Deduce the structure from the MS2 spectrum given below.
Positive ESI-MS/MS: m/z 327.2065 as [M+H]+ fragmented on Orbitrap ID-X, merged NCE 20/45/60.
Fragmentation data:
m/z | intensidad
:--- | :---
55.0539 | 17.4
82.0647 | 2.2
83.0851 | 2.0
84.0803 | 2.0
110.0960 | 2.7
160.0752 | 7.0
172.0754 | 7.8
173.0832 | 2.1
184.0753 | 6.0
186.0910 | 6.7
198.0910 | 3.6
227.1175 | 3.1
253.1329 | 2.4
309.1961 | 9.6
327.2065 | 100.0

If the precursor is [M+H]+, then M = 327.2065 - 1.0073 = 326.1992 Da.
Filtering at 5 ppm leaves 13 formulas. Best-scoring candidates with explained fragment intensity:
C10H24F2N8O2 +0.6 ppm, 64%
C20H26N2O2 -0.6 ppm, 100%
C11H28FN6O2P -1.0 ppm, 77%
C12H28ClFN6O -1.5 ppm, 51%
C13H23FN8O +4.1 ppm, 55%
Since C20H26N2O2 explains more fragment intensity than any rival, it was chosen (-0.6 ppm, RDBE 9).
Interpreting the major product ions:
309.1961 C20H25N2O+, loss of water (H2O)
186.0910 C12H12NO+, loss of C8H15NO
172.0754 C11H10NO+, loss of C9H17NO
160.0752 C10H10NO+, loss of C10H17NO
55.0539 C4H7+, loss of C16H20N2O2
Likely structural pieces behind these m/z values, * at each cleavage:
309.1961 *C(c1ccnc2ccc(OC)cc12)C1CC2CCN1CC2CC
172.0754 *C(*)c1ccnc2ccc(OC)cc12
160.0752 *c1ccnc2ccc(OC)cc12
55.0539 *CC(*)CC
So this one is hydroquinidine, C20H26N2O2, with SMILES C1(C(O)c2ccnc3ccc(OC)cc23)CC2CCN1CC2CC.
Other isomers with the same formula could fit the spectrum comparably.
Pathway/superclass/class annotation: Alkaloids > Tryptophan alkaloids
Family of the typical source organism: Rubiaceae
